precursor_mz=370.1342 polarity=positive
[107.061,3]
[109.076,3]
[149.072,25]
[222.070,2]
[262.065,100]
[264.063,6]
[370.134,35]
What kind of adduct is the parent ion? [M+H]+. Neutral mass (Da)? 369.1259. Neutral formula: C18H19N5O2S. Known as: 2-{[4-(4-methoxyphenyl)-5-methyl-4H-1,2,4-triazol-3-yl]sulfanyl}-N-[(pyridin-2-yl)methyl]acetamide. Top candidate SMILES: COc1ccc(-n2c(C)nnc2SCC(=O)NCc2ccccn2)cc1. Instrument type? Bruker timsTOF Pro 2. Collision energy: 20 eV. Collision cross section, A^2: 186.8.
